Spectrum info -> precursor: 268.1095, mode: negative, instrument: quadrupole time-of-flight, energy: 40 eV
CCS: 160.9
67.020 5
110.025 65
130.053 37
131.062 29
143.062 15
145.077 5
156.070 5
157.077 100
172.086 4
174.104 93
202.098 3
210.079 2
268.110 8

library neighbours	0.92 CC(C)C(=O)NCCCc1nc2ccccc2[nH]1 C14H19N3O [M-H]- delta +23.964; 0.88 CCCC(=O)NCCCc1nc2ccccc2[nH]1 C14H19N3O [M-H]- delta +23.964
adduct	[M-H]-
formula	C15H15N3O2
fragments	174.104 C10H12N3-; 157.077 C10H9N2-; 145.077 C9H9N2-; 143.062 C9H7N2-; 131.062 C8H7N2-; 130.053 C8H6N2-; 110.025 C5H4NO2-; 67.020 C4H3O-
smiles	O=C(NCCCc1nc2ccccc2[nH]1)c1ccoc1
